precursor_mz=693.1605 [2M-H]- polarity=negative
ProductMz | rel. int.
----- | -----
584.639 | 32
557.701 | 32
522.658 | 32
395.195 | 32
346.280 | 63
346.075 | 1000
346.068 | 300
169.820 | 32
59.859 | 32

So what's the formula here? C17H17NO5S. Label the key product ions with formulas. 346.075 C17H16NO5S-. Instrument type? Bruker timsTOF Pro 2. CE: 20 eV. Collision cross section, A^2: 238.5.
